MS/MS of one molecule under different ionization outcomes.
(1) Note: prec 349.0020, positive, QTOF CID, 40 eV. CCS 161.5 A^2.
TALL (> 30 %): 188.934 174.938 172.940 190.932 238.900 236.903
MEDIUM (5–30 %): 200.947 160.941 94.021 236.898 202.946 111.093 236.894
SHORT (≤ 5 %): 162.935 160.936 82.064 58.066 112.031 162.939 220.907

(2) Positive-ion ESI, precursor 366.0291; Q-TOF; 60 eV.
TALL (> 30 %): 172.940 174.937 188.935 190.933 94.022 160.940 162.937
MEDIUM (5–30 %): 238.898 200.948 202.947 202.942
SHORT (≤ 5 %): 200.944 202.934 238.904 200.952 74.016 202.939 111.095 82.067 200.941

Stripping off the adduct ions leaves 347.9947 from 349.0020 as [M+H]+, 347.9953 from 366.0291 as [M+NH4]+.
1. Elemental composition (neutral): C12H14BrFN2O2S
2. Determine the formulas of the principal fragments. from the [M+NH4]+ precursor, 172.940 C6H3BrF+; 94.022 C6H3F+
3. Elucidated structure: CCN(CC(C)C#N)S(=O)(=O)c1ccc(Br)cc1F
